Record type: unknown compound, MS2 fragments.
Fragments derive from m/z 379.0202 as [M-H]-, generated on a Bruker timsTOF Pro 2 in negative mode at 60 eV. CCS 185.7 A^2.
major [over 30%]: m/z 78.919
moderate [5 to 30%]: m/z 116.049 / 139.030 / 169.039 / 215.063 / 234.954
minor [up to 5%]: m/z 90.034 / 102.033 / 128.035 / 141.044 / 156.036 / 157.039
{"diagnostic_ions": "78.919 = bromide", "formula": "C18H13BrN4O", "groups": "amide, nitrile, benzene ring, pyrazole, aryl bromide", "smiles": "c1ccc(Br)c(-n2cc(NC(=O)c3ccc(C#N)cc3C)cn2)c1", "name": "N-[1-(2-bromophenyl)-1H-pyrazol-4-yl]-4-cyano-2-methylbenzamide"}
